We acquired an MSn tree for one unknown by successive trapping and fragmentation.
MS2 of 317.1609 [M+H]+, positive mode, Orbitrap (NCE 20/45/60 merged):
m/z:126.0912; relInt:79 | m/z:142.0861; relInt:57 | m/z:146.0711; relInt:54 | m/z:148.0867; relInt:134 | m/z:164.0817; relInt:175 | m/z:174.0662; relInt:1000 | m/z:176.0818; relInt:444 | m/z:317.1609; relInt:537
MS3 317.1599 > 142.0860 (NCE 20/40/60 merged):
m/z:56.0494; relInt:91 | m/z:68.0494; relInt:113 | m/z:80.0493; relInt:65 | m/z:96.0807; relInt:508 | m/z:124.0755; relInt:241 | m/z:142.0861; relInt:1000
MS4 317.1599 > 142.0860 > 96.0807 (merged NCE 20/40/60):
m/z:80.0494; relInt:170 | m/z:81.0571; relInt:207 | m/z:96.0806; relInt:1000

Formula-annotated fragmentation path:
C16H21N4O3+ -(C9H9N3O)-> C7H12NO2+ -(CH2O2)-> C6H10N+
Question: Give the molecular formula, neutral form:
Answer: C16H20N4O3
Question: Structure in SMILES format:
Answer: Cc1nn(C)c2ncc(C(=O)N3CCCC(CC(=O)O)C3)cc12
Question: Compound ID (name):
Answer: 2-(1-{1,3-dimethyl-1H-pyrazolo[3,4-b]pyridine-5-carbonyl}piperidin-3-yl)acetic acid
